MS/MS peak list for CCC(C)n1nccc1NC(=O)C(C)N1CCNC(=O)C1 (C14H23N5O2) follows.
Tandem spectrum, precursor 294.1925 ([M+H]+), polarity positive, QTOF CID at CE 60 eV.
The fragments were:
strong (>30%): 70.0653 84.0558 99.0919 127.0869
medium (5-30%): 68.0498 82.0657 84.0683 110.0714
weak (<5%): 71.0602 83.0605 94.0405 96.0565
CCS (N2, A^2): 165.7
